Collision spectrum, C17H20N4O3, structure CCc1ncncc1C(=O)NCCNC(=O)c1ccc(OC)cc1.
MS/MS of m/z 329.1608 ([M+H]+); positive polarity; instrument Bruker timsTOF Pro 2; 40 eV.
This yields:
77.040[71] = C6H5+
92.027[37]
107.050[90] = C7H7O+
135.045[999] = C8H7O2+
